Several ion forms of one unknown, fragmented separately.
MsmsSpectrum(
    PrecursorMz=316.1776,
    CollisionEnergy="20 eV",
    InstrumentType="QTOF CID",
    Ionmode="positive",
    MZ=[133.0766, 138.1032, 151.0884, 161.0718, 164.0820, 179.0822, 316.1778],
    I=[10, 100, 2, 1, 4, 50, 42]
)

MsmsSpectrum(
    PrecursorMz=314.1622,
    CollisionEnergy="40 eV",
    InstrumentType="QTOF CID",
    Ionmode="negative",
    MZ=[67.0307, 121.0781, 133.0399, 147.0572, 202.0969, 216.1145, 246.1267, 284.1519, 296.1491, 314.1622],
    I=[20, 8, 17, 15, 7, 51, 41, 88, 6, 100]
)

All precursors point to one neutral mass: 315.1703 from 316.1776 as [M+H]+, 315.1695 from 314.1622 as [M-H]-.
1. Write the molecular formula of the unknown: C16H21N5O2
2. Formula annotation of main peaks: from the [M+H]+ precursor, 179.0822 C9H11N2O2+, 164.0820 C8H10N3O+, 138.1032 C7H12N3+, 133.0766 C8H9N2+
3. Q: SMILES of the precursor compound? O=C(c1c[nH]nc1C1CCOCC1)N1CCC(n2cccn2)C1
